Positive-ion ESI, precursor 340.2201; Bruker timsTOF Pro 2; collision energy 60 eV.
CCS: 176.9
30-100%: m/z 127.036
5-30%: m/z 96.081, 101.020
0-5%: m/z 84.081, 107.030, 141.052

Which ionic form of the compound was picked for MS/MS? [M+H]+. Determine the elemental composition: C18H27F2N3O. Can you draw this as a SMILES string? C1CN(CC(=O)NC)CCC1NC(c1ccc(F)c(F)c1)C(C)C. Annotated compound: 2-(4-{[1-(3,4-difluorophenyl)-2-methylpropyl]amino}piperidin-1-yl)-N-methylacetamide.
